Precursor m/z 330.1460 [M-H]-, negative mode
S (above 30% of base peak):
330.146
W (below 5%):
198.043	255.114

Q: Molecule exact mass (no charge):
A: 331.1532
Q: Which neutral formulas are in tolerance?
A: C17H21N3O4 (+0.2 ppm), C14H22FN3O5 (-3.2 ppm), C20H20F3N (-4.6 ppm); 23 CHNOPSFCl formulas within 5 ppm
Q: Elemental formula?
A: C17H21N3O4
Q: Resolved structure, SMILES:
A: CNC(=O)C(CC(C)C)NC(=O)c1ccc(-c2ccco2)[nH]c1=O
Q: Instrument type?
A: Orbitrap ID-X
Q: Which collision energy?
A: NCE 20%
